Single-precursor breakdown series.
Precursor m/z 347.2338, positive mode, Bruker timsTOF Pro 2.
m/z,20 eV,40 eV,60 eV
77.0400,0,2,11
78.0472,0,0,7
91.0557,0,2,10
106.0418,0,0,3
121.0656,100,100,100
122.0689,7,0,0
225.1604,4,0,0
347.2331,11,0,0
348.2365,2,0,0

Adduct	[M+H]+
Fragments	121.0656 C8H9O+, 91.0557 C7H7+, 77.0400 C6H5+
Formula	C20H30N2O3
Smiles	COc1ccc(CN2CCCN(C(=O)C3CCOC(C)C3)CC2)cc1
